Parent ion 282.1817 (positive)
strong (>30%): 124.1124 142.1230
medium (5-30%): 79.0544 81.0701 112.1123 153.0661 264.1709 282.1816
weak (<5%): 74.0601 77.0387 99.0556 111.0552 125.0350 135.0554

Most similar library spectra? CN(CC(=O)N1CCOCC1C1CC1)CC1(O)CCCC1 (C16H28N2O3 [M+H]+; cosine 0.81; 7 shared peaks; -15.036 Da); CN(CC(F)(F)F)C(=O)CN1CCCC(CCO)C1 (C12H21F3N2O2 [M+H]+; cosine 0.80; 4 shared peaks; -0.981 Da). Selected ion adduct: [M+H]+. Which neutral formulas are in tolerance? C14H23N3O3 (+1.7 ppm), C12H25F2N3S (+2.5 ppm), C9H24ClN7O (+4.8 ppm), C13H28ClNO3 (-4.8 ppm), C14H23F4N (-8.0 ppm); 10 CHNOPSFCl formulas within 10 ppm. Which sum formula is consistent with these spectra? C14H23N3O3. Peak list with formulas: 142.1230 C8H16NO+; 124.1124 C8H14N+; 112.1123 C7H14N+. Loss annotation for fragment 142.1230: C6H8N2O2. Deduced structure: O=C(CCN(C)CC1(O)CCCC1)Nc1cc(C)on1. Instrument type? Bruker timsTOF Pro 2. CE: stepped 20/40/60 eV. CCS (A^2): 168.0.
